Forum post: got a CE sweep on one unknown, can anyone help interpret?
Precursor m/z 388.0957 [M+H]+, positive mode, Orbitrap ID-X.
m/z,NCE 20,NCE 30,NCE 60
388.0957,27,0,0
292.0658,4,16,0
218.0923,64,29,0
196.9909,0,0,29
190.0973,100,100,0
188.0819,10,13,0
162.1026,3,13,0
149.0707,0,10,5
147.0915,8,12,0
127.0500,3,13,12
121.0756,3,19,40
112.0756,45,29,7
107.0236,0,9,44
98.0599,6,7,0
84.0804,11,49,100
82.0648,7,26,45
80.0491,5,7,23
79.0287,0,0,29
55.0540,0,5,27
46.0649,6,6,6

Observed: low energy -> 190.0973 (C10H12N3O+) base peak; high energy -> 84.0804 (C5H10N+) base peak.
Q: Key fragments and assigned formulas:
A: 218.0923 C11H12N3O2+; 196.9909 C8H3ClFN2O+; 190.0973 C10H12N3O+; 188.0819 C10H10N3O+; 162.1026 C9H12N3+; 147.0915 C9H11N2+; 121.0756 C7H9N2+; 107.0236 C5H3N2O+
Q: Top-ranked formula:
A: C18H15ClFN5O2
Q: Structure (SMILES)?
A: c1(C#N)nc(C)oc1N1CCC(c2nc(-c3ccc(Cl)cc3F)no2)CC1
